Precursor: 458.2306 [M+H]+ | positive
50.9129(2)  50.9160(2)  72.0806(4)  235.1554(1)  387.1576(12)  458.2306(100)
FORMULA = C24H32ClN5O2
FRAGMENTS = 387.1576 C20H24ClN4O2+; 72.0806 C4H10N+
GROUPS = amide; alcohol; secondary amine; benzene ring; piperazine; pyrimidine; aryl chloride
SMILES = CC(C)NCC(C(=O)N1CCN(c2ncnc3c2C(C)CC3O)CC1)c1ccc(Cl)cc1
NAME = Ipatasertib
INSTRUMENT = Orbitrap ID-X
COLLISION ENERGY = NCE 15
